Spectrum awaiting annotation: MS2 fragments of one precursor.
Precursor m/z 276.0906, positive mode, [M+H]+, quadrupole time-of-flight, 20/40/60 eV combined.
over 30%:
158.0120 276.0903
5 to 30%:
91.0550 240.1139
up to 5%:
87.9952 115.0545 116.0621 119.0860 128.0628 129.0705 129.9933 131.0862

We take [M+H]+, so the intact neutral weighs 276.0906 - 1.0073 = 275.0833 Da.
The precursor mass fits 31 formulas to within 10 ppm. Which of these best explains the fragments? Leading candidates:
C9H11F2N5O3 +1.2 ppm, 83%
C11H15ClFN3O2 -1.3 ppm, 93%
C6H16Cl2FN7 +1.8 ppm, 84%
C14H14ClN3O +2.8 ppm, 100%
Given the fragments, C14H14ClN3O is the most plausible formula (+2.8 ppm; RDBE 9).
So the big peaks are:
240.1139 C14H14N3O+, loss of hydrogen chloride (ClH)
158.0120 C5H5ClN3O+, loss of C9H10
129.0705 C10H9+, loss of C4H6ClN3O
128.0628 C10H8+, loss of C4H7ClN3O
116.0621 C9H8+, loss of C5H7ClN3O
115.0545 C9H7+, loss of C5H8ClN3O
91.0550 C7H7+, loss of C7H8ClN3O; benzyl/tropylium
Fragment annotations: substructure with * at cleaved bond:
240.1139 *c1c(N2CCc3ccc(C)cc3C2)cn[nH]c1=O
129.0705 *CCc1ccc(C)cc1C*
91.0550 *c1ccc(C)cc1*
Hit: 4-chloro-5-(7-methyl-1,2,3,4-tetrahydroisoquinolin-2-yl)-2,3-dihydropyridazin-3-one, C14H14ClN3O, Cc1ccc2c(c1)CN(c1cn[nH]c(=O)c1Cl)CC2
